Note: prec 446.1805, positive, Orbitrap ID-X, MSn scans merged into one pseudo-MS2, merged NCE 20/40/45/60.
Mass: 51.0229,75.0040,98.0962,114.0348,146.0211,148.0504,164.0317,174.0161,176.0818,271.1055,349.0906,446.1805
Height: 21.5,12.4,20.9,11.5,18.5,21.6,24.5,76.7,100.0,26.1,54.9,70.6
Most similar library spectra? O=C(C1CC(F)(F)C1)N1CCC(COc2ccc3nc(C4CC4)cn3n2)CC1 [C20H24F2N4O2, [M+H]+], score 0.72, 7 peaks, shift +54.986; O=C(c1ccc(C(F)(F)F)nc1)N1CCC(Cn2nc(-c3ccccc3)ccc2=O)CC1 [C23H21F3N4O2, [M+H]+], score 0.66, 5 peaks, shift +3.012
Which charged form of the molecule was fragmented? [M+H]+
Calc. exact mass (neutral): 445.1726
Molecular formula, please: C22H22F3N5O2
Key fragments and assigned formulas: 271.1055 C13H14F3N2O+, 176.0818 C9H10N3O+, 174.0161 C7H3F3NO+, 148.0504 C7H6N3O+, 51.0229 C4H3+
Structural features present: amide, pyridine, piperidine, imidazole, trifluoromethyl
SMILES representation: n1c(C2CC2)cn2nc(OCC3CCN(C(=O)c4ccc(C(F)(F)F)nc4)CC3)ccc12
